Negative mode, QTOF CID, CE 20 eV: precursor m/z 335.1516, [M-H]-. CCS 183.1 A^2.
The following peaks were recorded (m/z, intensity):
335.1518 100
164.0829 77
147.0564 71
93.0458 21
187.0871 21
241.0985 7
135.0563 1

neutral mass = 336.1586
precursor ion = C19H19N4O2-
fragments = 241.0985 C14H13N2O2-, 187.0871 C11H11N2O-, 164.0829 C8H10N3O-, 147.0564 C8H7N2O-, 93.0458 C5H5N2-
formula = C19H20N4O2
rdbe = 12
groups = amide; benzene ring; pyridine; indole
smiles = Cc1cn(CC(=O)NCCC(=O)Nc2ccncc2)c2ccccc12
